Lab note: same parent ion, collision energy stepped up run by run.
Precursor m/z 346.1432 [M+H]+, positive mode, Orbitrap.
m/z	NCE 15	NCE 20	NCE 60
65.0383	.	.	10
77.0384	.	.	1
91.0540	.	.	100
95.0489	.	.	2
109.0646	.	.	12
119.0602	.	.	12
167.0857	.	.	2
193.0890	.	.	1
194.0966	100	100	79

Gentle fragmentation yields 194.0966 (C14H12N+) as the main ion, while stronger fragmentation makes 91.0540 (C7H7+) the main ion.
What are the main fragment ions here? 194.0966 C14H12N+, 109.0646 C7H9O+, 91.0540 C7H7+. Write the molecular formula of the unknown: C22H19NO3. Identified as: methyl 2-[[(4-methylphenyl)imino](phenyl)methoxy]benzoate. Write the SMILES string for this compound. COC(=O)c1ccccc1OC(=Nc1ccc(C)cc1)c1ccccc1.
